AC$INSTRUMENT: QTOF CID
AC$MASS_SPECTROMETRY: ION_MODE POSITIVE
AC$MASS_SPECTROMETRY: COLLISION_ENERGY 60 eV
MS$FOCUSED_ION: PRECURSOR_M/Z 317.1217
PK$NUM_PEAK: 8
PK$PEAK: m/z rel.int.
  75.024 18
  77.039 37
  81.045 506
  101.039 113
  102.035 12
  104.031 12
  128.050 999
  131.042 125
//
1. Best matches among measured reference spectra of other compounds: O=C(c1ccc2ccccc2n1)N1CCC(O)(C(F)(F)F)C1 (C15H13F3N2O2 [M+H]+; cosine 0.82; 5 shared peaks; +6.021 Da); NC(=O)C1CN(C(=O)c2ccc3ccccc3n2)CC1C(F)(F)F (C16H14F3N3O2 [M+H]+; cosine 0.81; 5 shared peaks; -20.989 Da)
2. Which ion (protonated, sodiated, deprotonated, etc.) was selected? [M+H]+
3. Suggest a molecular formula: C16H14F2N4O
4. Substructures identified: amide, benzene ring, pyridine, imidazole
5. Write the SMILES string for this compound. CN(Cc1nccn1C(F)F)C(=O)c1ccc2ccccc2n1
